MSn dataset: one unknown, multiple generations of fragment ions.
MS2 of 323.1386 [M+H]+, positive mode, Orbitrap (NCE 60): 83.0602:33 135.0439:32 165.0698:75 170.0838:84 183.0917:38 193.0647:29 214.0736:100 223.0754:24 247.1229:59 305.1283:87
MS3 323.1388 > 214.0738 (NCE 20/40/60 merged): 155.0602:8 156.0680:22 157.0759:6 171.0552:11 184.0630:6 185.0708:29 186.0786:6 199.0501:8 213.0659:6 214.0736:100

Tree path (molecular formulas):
C19H19N2O3+ -(C7H9O)-> C12H10N2O2+
Question: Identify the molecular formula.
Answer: C19H18N2O3
Question: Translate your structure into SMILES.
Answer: O1COc2cc(C(O)(Cc3nccn3C)c3ccccc3)ccc21
